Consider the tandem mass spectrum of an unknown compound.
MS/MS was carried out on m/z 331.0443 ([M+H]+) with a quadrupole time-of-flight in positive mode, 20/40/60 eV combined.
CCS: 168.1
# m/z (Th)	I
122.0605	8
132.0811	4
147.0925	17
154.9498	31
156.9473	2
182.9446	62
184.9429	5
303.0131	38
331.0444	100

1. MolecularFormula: C16H15BrN2O
2. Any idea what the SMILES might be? O=C(Nc1ccc2c(c1)CCCN2)c1ccccc1Br
